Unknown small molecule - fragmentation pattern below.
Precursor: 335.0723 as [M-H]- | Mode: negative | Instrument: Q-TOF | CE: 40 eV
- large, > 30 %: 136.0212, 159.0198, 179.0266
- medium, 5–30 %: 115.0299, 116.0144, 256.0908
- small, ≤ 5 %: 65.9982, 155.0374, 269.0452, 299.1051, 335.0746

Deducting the [M-H]- adduct from the precursor gives 335.0723 + 1.0073 = 336.0796 Da.
formula_candidates=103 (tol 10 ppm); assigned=C15H14ClFN4O2; error=+1.9 ppm; rdbe=10
Reading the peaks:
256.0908 C14H11FN3O-, loss of CH2ClNO
159.0198 C8H3N2O2-, loss of C7H10ClFN2
136.0212 C7H3FNO-, loss of C8H10ClN3O
116.0144 C7H2NO-, loss of C8H11ClFN3O
115.0299 C7H3N2-, loss of C8H10ClFN2O2
It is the C15H14ClFN4O2 compound drawn as CC(C)c1ncc(Cl)c(C(=O)Nc2ccc(C(N)=O)c(F)c2)n1.
